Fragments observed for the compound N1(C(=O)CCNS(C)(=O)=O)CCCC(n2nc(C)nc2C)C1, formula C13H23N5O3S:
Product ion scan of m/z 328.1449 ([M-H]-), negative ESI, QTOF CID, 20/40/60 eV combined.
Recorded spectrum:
96.057:100[C4H6N3-] 328.145:34[C13H22N5O3S-] 221.141:15[C11H17N4O-] 231.081:3[C9H15N2O3S-]
